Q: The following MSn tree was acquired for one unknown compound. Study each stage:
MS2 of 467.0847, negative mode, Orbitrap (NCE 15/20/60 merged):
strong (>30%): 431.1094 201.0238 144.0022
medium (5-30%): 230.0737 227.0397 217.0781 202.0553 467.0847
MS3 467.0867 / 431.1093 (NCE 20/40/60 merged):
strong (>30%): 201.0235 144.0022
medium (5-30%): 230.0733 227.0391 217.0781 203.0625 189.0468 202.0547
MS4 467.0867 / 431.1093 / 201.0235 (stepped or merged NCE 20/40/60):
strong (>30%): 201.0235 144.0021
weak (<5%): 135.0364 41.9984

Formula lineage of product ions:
C21H19Cl2F2N4O2-, minus ClH gives C21H18ClF2N4O2-, minus C13H11FN2O gives C8H7ClFN2O-
Q: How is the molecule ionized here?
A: [M+Cl]-
Q: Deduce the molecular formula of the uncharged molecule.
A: C21H19ClF2N4O2
Q: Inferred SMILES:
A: O=C(CN1CCC2(CC1)N=C(c1cccc(F)c1)C(=O)N2)Nc1ccc(F)c(Cl)c1
